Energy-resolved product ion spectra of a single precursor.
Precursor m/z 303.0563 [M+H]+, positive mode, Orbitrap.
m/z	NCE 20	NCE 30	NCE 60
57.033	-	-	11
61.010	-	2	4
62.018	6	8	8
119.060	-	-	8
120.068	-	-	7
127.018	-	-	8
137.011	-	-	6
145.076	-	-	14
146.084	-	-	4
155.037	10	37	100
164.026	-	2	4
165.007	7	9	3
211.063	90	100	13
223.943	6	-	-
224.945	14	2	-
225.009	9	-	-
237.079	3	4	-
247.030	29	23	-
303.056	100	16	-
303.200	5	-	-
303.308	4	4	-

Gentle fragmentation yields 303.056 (C12H16ClN2O3S+) as the main ion, while stronger fragmentation makes 155.037 (C7H8ClN2+) the main ion.
Which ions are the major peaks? 247.030 C9H12ClN2O2S+, 211.063 C10H12ClN2O+, 155.037 C7H8ClN2+, 145.076 C9H9N2+, 57.033 C3H5O+
Based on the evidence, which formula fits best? C12H15ClN2O3S
Proposed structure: CCC(=O)Nc1ccc(Cl)c(N2CCCS2(=O)=O)c1
